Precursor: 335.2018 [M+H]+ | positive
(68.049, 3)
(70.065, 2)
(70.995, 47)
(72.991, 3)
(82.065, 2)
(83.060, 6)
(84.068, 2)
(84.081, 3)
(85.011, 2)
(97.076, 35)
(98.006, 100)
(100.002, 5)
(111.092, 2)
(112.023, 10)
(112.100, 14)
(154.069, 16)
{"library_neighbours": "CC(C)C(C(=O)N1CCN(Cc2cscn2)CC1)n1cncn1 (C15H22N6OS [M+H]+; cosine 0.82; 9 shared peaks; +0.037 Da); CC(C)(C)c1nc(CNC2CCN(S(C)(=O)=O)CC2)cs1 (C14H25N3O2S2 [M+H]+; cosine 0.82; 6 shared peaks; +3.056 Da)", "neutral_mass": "334.1940", "formula": "C16H26N6S", "precursor_ion": "C16H27N6S+", "fragments": "154.069 C8H12NS+, 112.100 C6H12N2+, 98.006 C4H4NS+, 97.076 C5H9N2+, 83.060 C4H7N2+", "smiles": "CC(C)(C)c1nc(CN2CCN(CCn3cncn3)CC2)cs1", "instrument": "Bruker timsTOF Pro 2", "collision_energy": "60 eV", "ccs": "183.7"}
